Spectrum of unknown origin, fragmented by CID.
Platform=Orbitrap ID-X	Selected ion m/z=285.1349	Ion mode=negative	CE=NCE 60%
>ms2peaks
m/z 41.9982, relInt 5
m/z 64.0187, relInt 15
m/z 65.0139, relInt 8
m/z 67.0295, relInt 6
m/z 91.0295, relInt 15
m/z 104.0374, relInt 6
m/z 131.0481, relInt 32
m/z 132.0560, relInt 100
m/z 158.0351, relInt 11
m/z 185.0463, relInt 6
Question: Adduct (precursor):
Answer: [M-H]-
Question: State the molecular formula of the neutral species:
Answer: C15H18N4O2
Question: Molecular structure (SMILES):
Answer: CC1(C)OCC2CC21NC(=O)c1cnn2ccc(N)cc12
Question: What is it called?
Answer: 5-amino-N-{2,2-dimethyl-3-oxabicyclo[3.1.0]hexan-1-yl}pyrazolo[1,5-a]pyridine-3-carboxamide
